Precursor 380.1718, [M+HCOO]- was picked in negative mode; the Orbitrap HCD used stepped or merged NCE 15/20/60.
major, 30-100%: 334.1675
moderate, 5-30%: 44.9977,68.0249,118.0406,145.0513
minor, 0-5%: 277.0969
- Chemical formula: C19H21N5O
- Contained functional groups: amide, benzene ring, pyridine
- SMILES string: CC(C)(C)C(NC(=O)c1ccnc(-n2cncn2)c1)c1ccccc1
